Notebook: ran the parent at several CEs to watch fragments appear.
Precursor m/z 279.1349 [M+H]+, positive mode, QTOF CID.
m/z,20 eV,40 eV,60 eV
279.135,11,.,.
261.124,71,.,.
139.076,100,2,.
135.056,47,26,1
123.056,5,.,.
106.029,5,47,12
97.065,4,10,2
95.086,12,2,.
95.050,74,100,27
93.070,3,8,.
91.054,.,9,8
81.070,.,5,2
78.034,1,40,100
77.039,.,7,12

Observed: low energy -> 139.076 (C8H11O2+) base peak; high energy -> 78.034 (C5H4N+) base peak.
1. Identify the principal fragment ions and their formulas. 261.124 C14H17N2O3+; 139.076 C8H11O2+; 135.056 C7H7N2O+; 106.029 C6H4NO+; 95.086 C7H11+; 95.050 C6H7O+; 78.034 C5H4N+; 77.039 C6H5+
2. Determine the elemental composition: C14H18N2O4
3. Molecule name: 2-(oxan-4-yl)-3-[(pyridin-2-yl)formamido]propanoic acid
4. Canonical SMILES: O=C(NCC(C(=O)O)C1CCOCC1)c1ccccn1
